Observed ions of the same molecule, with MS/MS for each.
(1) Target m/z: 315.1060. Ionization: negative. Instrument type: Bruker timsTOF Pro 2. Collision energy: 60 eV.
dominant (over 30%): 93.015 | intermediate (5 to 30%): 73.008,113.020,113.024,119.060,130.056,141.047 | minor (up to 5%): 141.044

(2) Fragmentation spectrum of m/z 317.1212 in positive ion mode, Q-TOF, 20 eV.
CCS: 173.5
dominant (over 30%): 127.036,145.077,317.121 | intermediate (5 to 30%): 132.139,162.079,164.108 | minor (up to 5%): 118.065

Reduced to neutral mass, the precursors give 316.1133 from 315.1060 as [M-H]-; 316.1139 from 317.1212 as [M+H]+.
Question: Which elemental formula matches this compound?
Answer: C16H14F2N4O
Question: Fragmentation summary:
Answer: from the [M-H]- precursor, 141.044 C9H5N2-; 113.020 C6H3F2-; 93.015 C6H2F-; 73.008 C6H-
Question: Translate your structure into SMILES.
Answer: OCc1cn(-c2ccc(NCc3ccc(F)c(F)c3)cc2)nn1
